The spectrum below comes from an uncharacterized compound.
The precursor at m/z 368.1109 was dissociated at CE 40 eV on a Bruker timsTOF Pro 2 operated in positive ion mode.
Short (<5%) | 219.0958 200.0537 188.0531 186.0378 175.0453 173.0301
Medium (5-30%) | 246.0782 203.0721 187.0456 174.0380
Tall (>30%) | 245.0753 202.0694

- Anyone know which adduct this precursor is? [M+H]+
- Suggest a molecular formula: C16H21N3O3S2
- 2D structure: C1(c2nc3ccccc3s2)CCN(C(=O)NCCS(C)(=O)=O)CC1
